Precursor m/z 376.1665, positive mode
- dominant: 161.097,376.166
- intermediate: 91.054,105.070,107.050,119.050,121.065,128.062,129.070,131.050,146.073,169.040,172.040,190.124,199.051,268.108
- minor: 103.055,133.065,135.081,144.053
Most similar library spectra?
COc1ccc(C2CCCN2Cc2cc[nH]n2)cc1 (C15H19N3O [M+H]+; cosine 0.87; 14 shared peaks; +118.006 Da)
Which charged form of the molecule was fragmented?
[M+H]+
Suggest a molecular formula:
C22H21N3O3
Which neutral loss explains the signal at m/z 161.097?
C11H9N3O2
What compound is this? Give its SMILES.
C1CCC(c2ccc(OC)cc2)N1Cc1nc2c(oc3ccccc32)c(=O)[nH]1
MS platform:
Bruker timsTOF Pro 2
Which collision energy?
20/40/60 eV combined
CCS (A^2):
187.8
